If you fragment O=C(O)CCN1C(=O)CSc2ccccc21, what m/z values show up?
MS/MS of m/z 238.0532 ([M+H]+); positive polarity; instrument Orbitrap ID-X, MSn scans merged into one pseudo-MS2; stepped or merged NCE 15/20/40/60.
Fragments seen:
M/Z	RelativeIntensity	assignment
55.0177	299	C3H3O+
65.0384	106
89.0384	172	C7H5+
90.0463	139	C7H6+
106.0650	49	C7H8N+
109.0105	206	C6H5S+
116.0494	23	C8H6N+
117.0572	632	C8H7N+
136.0214	24	C7H6NS+
148.0214	35	C8H6NS+
150.0370	1000	C8H8NS+
166.0320	106	C8H8NOS+
178.0320	795	C9H8NOS+
220.0425	602	C11H10NO2S+
238.0530	38	C11H12NO3S+
